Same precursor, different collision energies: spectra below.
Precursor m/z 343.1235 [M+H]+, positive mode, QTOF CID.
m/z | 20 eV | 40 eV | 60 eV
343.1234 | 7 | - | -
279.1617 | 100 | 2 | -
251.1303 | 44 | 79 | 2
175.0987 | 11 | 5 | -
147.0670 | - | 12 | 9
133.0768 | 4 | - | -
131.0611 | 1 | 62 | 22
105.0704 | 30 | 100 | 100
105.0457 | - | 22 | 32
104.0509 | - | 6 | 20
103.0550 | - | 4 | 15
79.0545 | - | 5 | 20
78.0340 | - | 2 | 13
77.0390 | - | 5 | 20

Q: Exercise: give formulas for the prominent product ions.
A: 175.0987 C9H11N4+, 147.0670 C7H7N4+, 105.0704 C8H9+, 103.0550 C8H7+, 79.0545 C6H7+, 78.0340 C5H4N+, 77.0390 C6H5+
Q: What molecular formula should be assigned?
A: C17H18N4O2S
Q: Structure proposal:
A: CCn1c(-c2ccccn2)nnc1S(=O)(=O)Cc1ccc(C)cc1
